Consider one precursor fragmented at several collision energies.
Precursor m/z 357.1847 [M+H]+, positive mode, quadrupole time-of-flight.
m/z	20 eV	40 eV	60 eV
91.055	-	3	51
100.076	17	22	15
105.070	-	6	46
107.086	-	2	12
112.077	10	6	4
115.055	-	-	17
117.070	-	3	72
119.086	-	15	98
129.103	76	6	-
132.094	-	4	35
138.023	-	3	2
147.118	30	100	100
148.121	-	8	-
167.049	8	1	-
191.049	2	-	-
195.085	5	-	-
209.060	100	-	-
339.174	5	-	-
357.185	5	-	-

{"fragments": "147.118 C11H15+; 132.094 C10H12+; 129.103 C6H13N2O+; 112.077 C6H10NO+; 100.076 C5H10NO+", "formula": "C17H28N2O4S", "name": "N-(3-hydroxypropyl)-3-(2,3,4,5,6-pentamethylbenzenesulfonamido)propanamide", "smiles": "Cc1c(C)c(C)c(S(=O)(=O)NCCC(=O)NCCCO)c(C)c1C"}
